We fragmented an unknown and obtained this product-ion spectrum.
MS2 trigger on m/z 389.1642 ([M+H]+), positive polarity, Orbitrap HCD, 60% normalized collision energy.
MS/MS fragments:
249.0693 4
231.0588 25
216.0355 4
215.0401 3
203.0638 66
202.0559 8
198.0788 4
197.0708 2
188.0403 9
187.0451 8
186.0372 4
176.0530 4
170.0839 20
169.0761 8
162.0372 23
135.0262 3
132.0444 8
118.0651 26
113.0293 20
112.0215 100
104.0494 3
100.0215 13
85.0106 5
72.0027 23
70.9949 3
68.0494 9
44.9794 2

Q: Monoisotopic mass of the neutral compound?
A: 388.1569
Q: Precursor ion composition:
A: C19H25N4O3S+
Q: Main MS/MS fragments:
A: 203.0638 C11H11N2S+; 118.0651 C8H8N+; 112.0215 C5H6NS+
Q: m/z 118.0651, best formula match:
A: C8H8N+
Q: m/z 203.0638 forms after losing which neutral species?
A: C8H14N2O3
Q: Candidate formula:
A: C19H24N4O3S
Q: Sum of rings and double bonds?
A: 10
Q: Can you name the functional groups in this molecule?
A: amide, methoxy, aniline nitrogen, benzene ring, piperazine, thiazole
Q: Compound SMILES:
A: N(Cc1nc(C)cs1)c1cccc(C(=O)N2CCN(C(=O)COC)CC2)c1
